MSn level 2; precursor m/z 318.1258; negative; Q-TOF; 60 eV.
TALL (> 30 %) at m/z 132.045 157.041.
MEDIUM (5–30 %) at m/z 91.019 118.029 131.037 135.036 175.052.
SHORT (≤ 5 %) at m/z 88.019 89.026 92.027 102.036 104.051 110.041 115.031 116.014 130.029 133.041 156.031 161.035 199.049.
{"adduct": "[M-H]-", "formula": "C16H18FN3O3", "groups": "amide, lactam, benzene ring, aryl fluoride", "smiles": "CC(=O)Nc1ccc(C(=O)NC2CC(=O)N(C3CC3)C2)cc1F"}
